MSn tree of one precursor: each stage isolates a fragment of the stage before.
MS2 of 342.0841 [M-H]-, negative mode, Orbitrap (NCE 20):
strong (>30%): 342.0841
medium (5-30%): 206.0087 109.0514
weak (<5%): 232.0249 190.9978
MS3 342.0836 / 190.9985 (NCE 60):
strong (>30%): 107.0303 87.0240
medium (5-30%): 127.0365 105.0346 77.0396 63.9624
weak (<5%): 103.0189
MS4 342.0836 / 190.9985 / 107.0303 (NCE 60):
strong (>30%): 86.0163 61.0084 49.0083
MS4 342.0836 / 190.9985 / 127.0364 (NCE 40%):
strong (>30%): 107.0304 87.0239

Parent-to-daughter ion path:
C13H14F2N5O2S-, minus C6H9N5 gives C7H5F2O2S-, minus FHO2S gives C7H4F-
C13H14F2N5O2S-, minus C6H9N5 gives C7H5F2O2S-, minus O2S gives C7H5F2-
What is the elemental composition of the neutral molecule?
C13H15F2N5O2S
Resolved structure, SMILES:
c1cc(C(F)F)cc(S(=O)(=O)N2CCN(c3ncn[nH]3)CC2)c1
Which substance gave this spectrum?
1-[3-(difluoromethyl)benzenesulfonyl]-4-(1H-1,2,4-triazol-3-yl)piperazine
